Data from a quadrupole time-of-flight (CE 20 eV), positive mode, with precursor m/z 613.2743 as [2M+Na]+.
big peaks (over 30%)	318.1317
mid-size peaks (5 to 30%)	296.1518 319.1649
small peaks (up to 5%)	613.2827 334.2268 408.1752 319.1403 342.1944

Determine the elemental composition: C16H17N5O.
